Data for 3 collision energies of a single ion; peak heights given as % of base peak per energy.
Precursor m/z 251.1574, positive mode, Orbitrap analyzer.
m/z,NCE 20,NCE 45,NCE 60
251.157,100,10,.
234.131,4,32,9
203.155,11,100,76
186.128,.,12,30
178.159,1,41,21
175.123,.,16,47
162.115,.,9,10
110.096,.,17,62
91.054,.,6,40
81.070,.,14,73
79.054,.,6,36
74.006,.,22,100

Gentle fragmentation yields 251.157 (C14H23N2S+) as the main ion, while stronger fragmentation makes 74.006 (C2H4NS+) the main ion.
Question: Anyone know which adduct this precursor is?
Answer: [M+H]+
Question: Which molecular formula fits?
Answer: C14H22N2S
Question: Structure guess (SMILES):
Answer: CSC1=NC2(CCCCC2)C2=C(CCCC2)N1
